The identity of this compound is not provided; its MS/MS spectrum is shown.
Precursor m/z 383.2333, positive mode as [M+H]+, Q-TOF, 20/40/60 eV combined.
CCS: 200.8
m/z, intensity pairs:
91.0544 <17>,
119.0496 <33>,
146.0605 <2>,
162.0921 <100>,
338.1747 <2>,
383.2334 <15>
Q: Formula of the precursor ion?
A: C23H31N2O3+
Q: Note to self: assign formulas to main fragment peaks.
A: 162.0921 C10H12NO+; 119.0496 C8H7O+; 91.0544 C7H7+
Q: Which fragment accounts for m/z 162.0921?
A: C10H12NO+
Q: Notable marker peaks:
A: 91.0544 = benzyl/tropylium
Q: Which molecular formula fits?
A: C23H30N2O3
Q: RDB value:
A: 10
Q: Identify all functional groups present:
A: amide; tertiary amine; benzene ring
Q: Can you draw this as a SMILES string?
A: CCOc1cc2c(cc1OCC)CN(C(=O)c1ccccc1CN(C)C)CC2
